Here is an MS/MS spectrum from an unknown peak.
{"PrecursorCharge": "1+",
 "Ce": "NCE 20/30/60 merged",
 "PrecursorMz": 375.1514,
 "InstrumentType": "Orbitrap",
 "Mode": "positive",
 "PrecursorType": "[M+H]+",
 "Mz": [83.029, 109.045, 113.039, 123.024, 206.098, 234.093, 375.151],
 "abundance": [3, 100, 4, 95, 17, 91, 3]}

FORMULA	C20H20F2N2O3
SMILES	O=C(NOCc1ccc(F)cc1)C1CCCN(C(=O)c2ccc(F)cc2)C1
